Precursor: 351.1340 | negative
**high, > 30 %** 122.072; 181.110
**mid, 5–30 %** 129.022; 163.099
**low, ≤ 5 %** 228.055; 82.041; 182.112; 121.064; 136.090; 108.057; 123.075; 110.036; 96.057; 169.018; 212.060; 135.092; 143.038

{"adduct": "[M-H]-", "formula": "C15H21ClN6O2", "fragments": "181.110 C8H13N4O-; 129.022 C5H6ClN2-; 122.072 C6H8N3-", "smiles": "Cc1n[nH]c(C2CCC(CNC(=O)Cn3nc(C)c(Cl)c3C)O2)n1", "instrument": "Bruker timsTOF Pro 2", "collision_energy": "40 eV", "ccs": "185.6"}
